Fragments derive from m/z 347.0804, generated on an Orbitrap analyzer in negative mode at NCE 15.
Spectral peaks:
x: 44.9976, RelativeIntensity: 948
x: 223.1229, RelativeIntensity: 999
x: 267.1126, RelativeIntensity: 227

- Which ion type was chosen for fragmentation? [M+Cl]-
- Neutral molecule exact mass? 312.1110
- Which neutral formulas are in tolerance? C17H16N2O4 (0.0 ppm), C12H19F3N2O2S (-3.0 ppm), C11H25N2O2PS2 (+4.8 ppm); 25 CHNOPSFCl formulas within 5 ppm
- So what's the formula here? C17H16N2O4
- Exercise: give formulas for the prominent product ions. 267.1126 C16H15N2O2-; 44.9976 CHO2-
- Substructure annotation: carbamate, benzene ring
- Structure, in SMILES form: O=C(Nc1ccccc1)OCC1CN(c2ccccc2)C(=O)O1
